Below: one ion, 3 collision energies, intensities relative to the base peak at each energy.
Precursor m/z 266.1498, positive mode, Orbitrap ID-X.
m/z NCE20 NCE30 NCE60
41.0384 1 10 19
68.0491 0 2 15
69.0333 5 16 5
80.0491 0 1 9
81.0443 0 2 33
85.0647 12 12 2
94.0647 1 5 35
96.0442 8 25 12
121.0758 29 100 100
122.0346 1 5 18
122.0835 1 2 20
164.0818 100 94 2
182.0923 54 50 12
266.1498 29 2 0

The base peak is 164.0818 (C8H10N3O+) when the collision energy is low and 121.0758 (C7H9N2+) when it is high.
Adduct	[M+H]+
Fragments	182.0923 C8H12N3O2+, 164.0818 C8H10N3O+, 122.0835 C7H10N2+, 122.0346 C5H4N3O+, 121.0758 C7H9N2+, 96.0442 C5H6NO+, 94.0647 C6H8N+, 85.0647 C5H9O+
Formula	C13H19N3O3
Smiles	O=C(NOC1CCCCO1)C1CCCn2nccc21
